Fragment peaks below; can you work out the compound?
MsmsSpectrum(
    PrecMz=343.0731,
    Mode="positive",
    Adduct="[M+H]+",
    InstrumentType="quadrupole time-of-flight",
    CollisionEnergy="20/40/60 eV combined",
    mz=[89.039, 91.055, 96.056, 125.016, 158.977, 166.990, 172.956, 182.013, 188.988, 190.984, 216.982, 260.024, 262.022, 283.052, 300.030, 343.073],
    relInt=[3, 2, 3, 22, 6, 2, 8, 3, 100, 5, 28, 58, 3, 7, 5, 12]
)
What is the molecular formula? C14H16Cl2N4O2. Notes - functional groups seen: ester; methoxy; tertiary amine; benzene ring; aryl chloride. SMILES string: COC(=O)C(c1ccc(Cl)c(Cl)c1)N(C)Cc1ncnn1C.
